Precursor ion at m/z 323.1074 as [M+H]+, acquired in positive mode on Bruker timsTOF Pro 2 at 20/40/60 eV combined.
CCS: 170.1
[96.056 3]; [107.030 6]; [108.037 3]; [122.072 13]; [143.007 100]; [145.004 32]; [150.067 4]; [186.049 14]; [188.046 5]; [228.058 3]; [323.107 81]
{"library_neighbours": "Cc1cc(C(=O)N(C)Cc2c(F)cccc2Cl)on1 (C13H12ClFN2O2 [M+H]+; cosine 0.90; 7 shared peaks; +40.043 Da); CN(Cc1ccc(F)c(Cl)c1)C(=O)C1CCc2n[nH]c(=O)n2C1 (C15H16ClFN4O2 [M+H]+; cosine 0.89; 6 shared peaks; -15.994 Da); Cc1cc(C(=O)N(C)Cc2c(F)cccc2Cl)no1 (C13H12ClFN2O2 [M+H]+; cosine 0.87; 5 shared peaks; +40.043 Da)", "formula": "C15H16ClFN4O", "fragments": "186.049 C9H10ClFN+; 150.067 C7H8N3O+; 143.007 C7H5ClF+; 108.037 C7H5F+; 107.030 C7H4F+", "smiles": "CN(Cc1cc(Cl)ccc1F)C(=O)C1CCc2nncn2C1"}
